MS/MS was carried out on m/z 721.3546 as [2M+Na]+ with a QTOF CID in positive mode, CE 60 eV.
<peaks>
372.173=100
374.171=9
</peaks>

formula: C18H27N3O2S
